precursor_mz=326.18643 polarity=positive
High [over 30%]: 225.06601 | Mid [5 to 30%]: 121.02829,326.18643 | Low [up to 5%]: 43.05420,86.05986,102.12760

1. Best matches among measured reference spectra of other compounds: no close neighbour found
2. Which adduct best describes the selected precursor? [M+H]+
3. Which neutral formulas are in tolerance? C19H23N3O2 (+0.4 ppm), C13H29Cl2N5 (-2.6 ppm), C14H24ClN7 (+3.0 ppm), C17H28NO3P (-4.7 ppm); 13 CHNOPSFCl formulas within 5 ppm
4. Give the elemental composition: C19H23N3O2
5. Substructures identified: amide, benzene ring, pyridine
6. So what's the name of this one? N-{4-[(dipropylamino)carbonyl]phenyl}isonicotinamide
7. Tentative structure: CCCN(CCC)C(=O)c1ccc(NC(=O)c2ccncc2)cc1
8. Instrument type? Orbitrap ID-X
9. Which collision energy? NCE 30
